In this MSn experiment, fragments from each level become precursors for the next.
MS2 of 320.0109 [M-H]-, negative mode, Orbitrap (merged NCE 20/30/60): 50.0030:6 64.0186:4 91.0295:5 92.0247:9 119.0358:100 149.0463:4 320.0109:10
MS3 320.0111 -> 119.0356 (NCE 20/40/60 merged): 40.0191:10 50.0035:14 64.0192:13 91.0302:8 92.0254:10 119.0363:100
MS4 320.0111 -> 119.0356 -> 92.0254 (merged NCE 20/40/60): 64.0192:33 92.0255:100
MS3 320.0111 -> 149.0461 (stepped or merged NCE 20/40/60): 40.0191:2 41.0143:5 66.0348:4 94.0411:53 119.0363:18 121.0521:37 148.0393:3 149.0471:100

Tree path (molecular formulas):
C13H8Cl2N5O- -(C8H5Cl2NO)-> C5H3N4- -(CHN)-> C4H2N3-
C13H8Cl2N5O- -(C7H3Cl2N)-> C6H5N4O-
Which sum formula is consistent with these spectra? C13H9Cl2N5O
Molecular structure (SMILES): O=C(NCc1ccc(Cl)cc1Cl)c1ccc2nncn2n1
